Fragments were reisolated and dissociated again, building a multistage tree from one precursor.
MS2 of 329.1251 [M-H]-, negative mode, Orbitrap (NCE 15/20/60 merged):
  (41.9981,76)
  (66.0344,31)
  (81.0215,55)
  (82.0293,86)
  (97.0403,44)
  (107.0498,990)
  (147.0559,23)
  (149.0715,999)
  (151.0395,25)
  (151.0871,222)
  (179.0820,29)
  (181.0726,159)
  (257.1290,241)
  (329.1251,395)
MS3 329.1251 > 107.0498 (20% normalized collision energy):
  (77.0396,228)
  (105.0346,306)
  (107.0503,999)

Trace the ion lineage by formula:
C16H17N4O4- -(C9H10N4O3)-> C7H7O-
Molecular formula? C16H18N4O4. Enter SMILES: O=C(O)Cn1cc(C(=O)N2CCC(OCc3ccccc3)C2)nn1.
